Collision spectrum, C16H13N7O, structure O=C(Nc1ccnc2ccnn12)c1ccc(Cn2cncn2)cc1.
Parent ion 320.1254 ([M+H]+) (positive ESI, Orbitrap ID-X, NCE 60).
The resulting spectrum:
- >30%: 186.066 [C10H8N3O+]	105.033 [C7H5O+]	104.049 [C7H6N+]	89.038 [C7H5+]
- 5-30%: 159.055	158.071 [C9H8N3+]	131.060	116.049 [C8H6N+]
- <5%: 160.039	157.063 [C9H7N3+]	141.044 [C9H5N2+]	134.060 [C8H8NO+]	132.044 [C8H6NO+]	118.041	95.049	90.046 [C7H6+]	63.023
